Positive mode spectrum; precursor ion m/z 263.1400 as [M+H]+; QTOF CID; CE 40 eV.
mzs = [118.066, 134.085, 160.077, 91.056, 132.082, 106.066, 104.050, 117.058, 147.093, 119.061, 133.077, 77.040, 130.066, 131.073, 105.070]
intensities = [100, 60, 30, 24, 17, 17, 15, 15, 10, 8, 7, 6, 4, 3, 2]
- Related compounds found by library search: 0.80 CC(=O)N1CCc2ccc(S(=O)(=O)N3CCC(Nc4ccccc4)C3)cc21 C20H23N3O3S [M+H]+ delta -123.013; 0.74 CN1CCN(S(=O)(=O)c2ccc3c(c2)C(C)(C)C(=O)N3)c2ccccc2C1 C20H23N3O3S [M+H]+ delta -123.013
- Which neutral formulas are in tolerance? C12H23O4P (-2.6 ppm), C14H18N2O3 (+3.7 ppm), C12H15FN6 (-5.7 ppm); 13 CHNOPSFCl formulas within 10 ppm
- Predicted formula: C14H18N2O3
- Key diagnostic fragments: 77.040 = phenyl
- What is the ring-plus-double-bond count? 7
- Putative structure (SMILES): c1ccc(N2CC(NCC(=O)OCC)CC2=O)cc1
